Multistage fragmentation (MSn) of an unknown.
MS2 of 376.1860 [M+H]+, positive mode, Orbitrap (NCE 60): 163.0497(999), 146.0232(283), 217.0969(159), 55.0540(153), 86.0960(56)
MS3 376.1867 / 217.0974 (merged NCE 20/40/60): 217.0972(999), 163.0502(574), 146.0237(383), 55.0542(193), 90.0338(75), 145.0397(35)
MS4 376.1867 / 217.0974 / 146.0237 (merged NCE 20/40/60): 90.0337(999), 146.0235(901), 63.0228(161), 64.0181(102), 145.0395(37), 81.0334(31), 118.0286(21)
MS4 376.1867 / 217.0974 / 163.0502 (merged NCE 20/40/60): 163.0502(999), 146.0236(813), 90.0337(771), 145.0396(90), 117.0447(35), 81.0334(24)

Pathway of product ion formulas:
C19H26N3O5+, minus C7H13NO3 gives C12H13N2O2+, minus C4H9N gives C8H4NO2+
C19H26N3O5+, minus C7H13NO3 gives C12H13N2O2+, minus C4H6 gives C8H7N2O2+
{"formula": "C19H25N3O5", "smiles": "CC(C)CC(NC(=O)C(C(C)C)n1c(=O)[nH]c2ccccc2c1=O)C(=O)O", "name": "EiM07-17670"}
